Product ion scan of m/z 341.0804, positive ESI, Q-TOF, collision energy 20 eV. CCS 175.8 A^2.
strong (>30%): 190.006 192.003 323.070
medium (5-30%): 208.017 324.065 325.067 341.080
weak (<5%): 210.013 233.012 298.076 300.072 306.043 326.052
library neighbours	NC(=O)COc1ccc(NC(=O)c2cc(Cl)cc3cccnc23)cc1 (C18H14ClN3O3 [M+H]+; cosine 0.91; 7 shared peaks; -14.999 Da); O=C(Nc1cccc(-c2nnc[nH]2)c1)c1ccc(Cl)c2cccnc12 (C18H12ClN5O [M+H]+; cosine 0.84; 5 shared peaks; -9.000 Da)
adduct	[M+H]+
neutral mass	340.0727
formula	C17H13ClN4O2
fragments	323.070 C17H12ClN4O+, 298.076 C16H13ClN3O+, 190.006 C10H5ClNO+
groups	amide, urea, benzene ring, pyridine, aryl chloride
smiles	NC(=O)Nc1cccc(NC(=O)c2cc(Cl)cc3cccnc23)c1
